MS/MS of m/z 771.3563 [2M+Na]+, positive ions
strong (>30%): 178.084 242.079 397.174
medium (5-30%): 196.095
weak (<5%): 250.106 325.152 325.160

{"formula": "C20H26N2O5", "name": "3-[3-(2-oxo-1,2,3,4-tetrahydroquinolin-1-yl)-N-[(oxolan-2-yl)methyl]propanamido]propanoic acid", "smiles": "O=C(O)CCN(CC1CCCO1)C(=O)CCN1C(=O)CCc2ccccc21", "instrument": "Bruker timsTOF Pro 2", "collision_energy": "60 eV", "ccs": "271.4"}
